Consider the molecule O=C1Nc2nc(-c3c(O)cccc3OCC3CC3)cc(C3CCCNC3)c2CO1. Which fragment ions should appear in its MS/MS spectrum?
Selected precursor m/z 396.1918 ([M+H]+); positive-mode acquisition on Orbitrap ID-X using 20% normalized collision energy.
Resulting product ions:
# m/z;norm. int.
55.0544;0.23
298.1559;0.16
310.1556;0.07
324.1349;0.37
342.1454;0.21
352.2023;0.39
354.1457;0.12
378.1826;0.04
396.1926;1.00
